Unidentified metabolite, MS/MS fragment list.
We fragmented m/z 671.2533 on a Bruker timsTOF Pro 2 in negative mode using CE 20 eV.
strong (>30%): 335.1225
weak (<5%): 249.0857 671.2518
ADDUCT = [2M-H]-
FORMULA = C14H19F3N2O4
SMILES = FC(F)(F)CN1CC(C(=O)N(CC(C)C(=O)O)C2CC2)CC1=O
